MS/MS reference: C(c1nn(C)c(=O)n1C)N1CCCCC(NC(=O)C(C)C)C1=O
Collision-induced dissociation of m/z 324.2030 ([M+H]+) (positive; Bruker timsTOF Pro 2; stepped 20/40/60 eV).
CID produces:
# dominant (over 30%)
126.067 [C5H8N3O+] 254.162 [C11H20N5O2+]
# intermediate (5 to 30%)
209.140 [C10H17N4O+] 306.193 [C15H24N5O2+] 324.204 [C15H26N5O3+]
